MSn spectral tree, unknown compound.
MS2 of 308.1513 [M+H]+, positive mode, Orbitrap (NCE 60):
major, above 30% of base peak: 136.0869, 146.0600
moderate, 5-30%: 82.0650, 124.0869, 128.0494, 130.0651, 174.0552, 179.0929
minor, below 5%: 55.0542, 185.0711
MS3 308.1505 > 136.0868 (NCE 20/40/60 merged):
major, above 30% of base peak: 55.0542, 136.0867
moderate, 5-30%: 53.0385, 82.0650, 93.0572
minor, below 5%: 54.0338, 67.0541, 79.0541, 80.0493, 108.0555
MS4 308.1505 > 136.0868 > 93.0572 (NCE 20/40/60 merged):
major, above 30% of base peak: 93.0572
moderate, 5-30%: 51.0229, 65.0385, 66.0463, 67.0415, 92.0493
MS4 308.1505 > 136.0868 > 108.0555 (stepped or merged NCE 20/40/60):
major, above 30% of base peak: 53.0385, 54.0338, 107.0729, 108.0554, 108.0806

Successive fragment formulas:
C17H18N5O+ -(C10H8N2O)-> C7H10N3+ -(CH3N2)-> C6H7N+
C17H18N5O+ -(C10H8N2O)-> C7H10N3+ -(C2H4)-> C5H6N3+
Question: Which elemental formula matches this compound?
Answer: C17H17N5O
Question: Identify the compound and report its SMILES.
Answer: O=C(NCc1nnc2n1CCCC2)c1ccc2ccccc2n1
